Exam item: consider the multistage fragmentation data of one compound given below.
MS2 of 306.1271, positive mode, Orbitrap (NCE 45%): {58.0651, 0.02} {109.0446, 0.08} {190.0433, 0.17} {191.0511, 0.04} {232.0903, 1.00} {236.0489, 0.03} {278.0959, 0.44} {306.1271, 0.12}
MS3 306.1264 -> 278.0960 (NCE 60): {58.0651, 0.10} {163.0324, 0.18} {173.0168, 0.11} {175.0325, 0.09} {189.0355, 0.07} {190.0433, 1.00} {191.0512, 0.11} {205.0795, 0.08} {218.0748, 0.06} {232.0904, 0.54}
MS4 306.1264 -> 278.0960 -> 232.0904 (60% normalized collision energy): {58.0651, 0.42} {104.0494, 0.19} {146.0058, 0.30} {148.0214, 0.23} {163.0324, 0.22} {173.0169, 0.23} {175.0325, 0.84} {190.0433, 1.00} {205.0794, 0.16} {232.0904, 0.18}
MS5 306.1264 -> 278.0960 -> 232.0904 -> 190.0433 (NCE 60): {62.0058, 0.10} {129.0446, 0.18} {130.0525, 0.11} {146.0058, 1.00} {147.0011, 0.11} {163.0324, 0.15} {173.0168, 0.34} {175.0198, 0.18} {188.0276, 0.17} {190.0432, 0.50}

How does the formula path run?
C15H20N3O2S+ -(C2H4)-> C13H16N3O2S+ -(CH2O2)-> C12H14N3S+ -(C3H6)-> C9H8N3S+
Which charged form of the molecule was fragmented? [M+H]+. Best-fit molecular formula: C15H19N3O2S. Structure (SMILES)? CCCNc1ncnc2sc3c(c12)C(C(=O)OCC)CC3.
